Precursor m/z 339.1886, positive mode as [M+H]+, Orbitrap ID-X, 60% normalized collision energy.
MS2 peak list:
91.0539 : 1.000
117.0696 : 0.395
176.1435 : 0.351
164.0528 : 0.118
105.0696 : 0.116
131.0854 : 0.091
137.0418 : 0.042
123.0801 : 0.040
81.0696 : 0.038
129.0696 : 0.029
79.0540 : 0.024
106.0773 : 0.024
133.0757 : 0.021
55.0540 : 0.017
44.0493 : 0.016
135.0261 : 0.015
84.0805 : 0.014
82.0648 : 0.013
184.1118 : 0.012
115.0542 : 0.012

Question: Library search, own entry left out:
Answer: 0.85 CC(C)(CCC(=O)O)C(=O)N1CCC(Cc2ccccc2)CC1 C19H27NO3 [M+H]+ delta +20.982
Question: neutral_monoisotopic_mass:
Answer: 338.1817
Question: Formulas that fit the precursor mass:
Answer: C21H26N2S (-1.0 ppm), C16H29F2O3P (-2.7 ppm), C10H23FN8O4 (-3.9 ppm), C18H27FN2OS (-4.4 ppm), C13H25ClF2N6 (+4.7 ppm); 16 CHNOPSFCl formulas within 5 ppm
Question: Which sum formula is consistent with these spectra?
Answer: C21H26N2S
Question: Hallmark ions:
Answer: 91.0539 = benzyl/tropylium
Question: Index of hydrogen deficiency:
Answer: 10
Question: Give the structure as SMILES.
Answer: Cc1cc(C)cc(NC(=S)N2CCC(Cc3ccccc3)CC2)c1
Question: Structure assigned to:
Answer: 4-benzyl-N-(3,5-dimethylphenyl)piperidine-1-carbothioamide
